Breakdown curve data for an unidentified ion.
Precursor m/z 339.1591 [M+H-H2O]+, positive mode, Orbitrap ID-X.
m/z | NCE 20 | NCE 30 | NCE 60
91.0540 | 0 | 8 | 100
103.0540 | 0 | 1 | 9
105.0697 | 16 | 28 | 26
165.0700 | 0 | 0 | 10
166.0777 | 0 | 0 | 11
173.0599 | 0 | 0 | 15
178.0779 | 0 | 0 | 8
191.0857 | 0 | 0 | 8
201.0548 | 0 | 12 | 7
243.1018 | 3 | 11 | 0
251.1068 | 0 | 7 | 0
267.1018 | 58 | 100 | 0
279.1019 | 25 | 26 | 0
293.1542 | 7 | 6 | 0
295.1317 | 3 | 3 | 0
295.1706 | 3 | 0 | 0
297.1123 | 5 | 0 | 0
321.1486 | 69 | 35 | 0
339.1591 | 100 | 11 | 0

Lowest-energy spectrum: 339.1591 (C21H23O4+) on top. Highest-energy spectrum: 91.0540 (C7H7+) on top.
Fragment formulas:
321.1486 C21H21O3+, 279.1019 C18H15O3+, 267.1018 C17H15O3+, 243.1018 C15H15O3+, 201.0548 C12H9O3+, 173.0599 C11H9O2+, 105.0697 C8H9+, 91.0540 C7H7+
Which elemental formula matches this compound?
C21H24O5
Compound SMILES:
COc1cc(CCc2ccccc2)c(C(=O)O)c2c1CC(C(C)(C)O)O2
